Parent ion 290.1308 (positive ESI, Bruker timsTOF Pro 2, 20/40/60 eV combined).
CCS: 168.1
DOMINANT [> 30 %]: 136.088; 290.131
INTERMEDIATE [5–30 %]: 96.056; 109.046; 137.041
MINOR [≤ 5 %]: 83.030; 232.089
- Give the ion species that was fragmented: [M+H]+
- Formula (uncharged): C15H16FN3O2
- SMILES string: Cc1ccc(C(=O)OCc2nnc(C)n2C2CC2)cc1F
- Substance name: (4-cyclopropyl-5-methyl-4H-1,2,4-triazol-3-yl)methyl 3-fluoro-4-methylbenzoate
